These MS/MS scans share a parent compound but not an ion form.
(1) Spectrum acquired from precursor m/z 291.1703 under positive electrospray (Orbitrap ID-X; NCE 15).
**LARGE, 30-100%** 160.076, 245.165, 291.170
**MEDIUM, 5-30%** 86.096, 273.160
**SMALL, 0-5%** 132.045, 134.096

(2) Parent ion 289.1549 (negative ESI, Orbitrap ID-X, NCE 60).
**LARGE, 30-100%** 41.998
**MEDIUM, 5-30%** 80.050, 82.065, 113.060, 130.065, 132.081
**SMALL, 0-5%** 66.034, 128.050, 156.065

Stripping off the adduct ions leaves 290.1630 from 291.1703 as [M+H]+, 290.1622 from 289.1549 as [M-H]-.
What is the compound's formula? C16H22N2O3. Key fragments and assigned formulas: from the [M+H]+ precursor, 273.160 C16H21N2O2+, 245.165 C15H21N2O+, 160.076 C10H10NO+, 86.096 C5H12N+. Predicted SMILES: CCC(C)C(NC(=O)N1CCCc2ccccc21)C(=O)O.
